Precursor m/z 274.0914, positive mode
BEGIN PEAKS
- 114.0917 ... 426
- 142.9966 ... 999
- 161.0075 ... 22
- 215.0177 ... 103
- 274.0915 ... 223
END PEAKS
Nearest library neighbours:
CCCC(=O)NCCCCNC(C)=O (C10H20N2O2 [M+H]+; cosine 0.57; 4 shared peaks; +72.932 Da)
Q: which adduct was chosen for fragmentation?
[M+H]+
Candidate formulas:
C12H14ClF2N3 (-1.1 ppm), C12H16FNO3S (+2.3 ppm), C10H18F3NS2 (+3.1 ppm), C8H15F3N3O2P (-4.7 ppm), C10H13F2N5S (-6.8 ppm); 25 CHNOPSFCl formulas within 10 ppm
Candidate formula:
C12H16FNO3S
Annotated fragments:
215.0177 C9H8FO3S+, 142.9966 C6H4FOS+, 114.0917 C6H12NO+
Name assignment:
3-(4-fluorobenzenesulfonyl)-N-propylpropanamide
Can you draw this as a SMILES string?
CCCNC(=O)CCS(=O)(=O)c1ccc(F)cc1
Which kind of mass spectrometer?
Bruker timsTOF Pro 2
CE:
20 eV
Collision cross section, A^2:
159.1
